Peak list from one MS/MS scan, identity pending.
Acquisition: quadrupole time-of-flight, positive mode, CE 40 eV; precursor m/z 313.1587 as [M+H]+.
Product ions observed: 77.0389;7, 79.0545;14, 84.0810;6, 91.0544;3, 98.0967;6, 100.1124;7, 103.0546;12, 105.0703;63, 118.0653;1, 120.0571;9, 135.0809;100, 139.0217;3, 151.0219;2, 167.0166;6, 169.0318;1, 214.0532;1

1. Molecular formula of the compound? C15H24N2O3S
2. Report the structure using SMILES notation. COc1ccccc1CCNS(=O)(=O)N1CCCCC1C
3. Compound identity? N-[2-(2-methoxyphenyl)ethyl]-2-methylpiperidine-1-sulfonamide
